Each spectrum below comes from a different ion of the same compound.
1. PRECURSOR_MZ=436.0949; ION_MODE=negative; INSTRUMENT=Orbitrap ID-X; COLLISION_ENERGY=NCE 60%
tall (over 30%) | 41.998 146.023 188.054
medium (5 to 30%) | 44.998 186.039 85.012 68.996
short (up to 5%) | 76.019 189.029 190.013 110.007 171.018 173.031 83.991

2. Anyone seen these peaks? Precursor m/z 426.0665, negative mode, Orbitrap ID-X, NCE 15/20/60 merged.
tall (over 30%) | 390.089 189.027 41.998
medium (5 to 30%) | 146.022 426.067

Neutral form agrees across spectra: 391.0967 from 436.0949 as [M+HCOO]-; 391.0971 from 426.0665 as [M+Cl]-.
FORMULA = C19H16F3N3OS
FRAGMENTS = from the [M+HCOO]- precursor, 189.029 C7H4F3N2O-, 146.023 C6H3F3N-, 76.019 C5H2N-, 68.996 CF3-, 41.998 CNO-
SMILES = c1ccc(-c2nc(CCNC(=O)c3ccc(C(F)(F)F)nc3)sc2C)cc1
